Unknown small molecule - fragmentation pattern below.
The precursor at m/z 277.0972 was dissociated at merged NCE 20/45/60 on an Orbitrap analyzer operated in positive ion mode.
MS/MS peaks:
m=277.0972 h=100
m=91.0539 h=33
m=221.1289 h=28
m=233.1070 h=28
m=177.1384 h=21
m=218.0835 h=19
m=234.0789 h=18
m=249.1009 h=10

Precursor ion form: [M+H]+. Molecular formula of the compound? C17H12N2O2. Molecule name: Meisoindigo. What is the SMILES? Cn1c(O)c(C2=c3ccccc3=NC2=O)c2ccccc21.
